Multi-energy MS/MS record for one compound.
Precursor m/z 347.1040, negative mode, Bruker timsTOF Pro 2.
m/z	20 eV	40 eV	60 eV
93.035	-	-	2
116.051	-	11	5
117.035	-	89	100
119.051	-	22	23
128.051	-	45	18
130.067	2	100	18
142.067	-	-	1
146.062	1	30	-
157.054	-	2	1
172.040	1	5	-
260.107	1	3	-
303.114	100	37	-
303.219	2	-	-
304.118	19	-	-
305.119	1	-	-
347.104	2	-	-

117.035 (C8H5O-) becomes the base peak at high energy, while 303.114 (C19H15N2O2-) holds that role at low energy.
How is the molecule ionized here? [M-H]-
Interpreted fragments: 303.114 C19H15N2O2-; 146.062 C9H8NO-; 130.067 C9H8N-; 128.051 C9H6N-; 119.051 C8H7O-; 117.035 C8H5O-; 116.051 C8H6N-
Q: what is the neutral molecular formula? C20H16N2O4
Any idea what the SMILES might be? O=C(Cc1c[nH]c2ccccc12)NCc1c(C(=O)O)oc2ccccc12
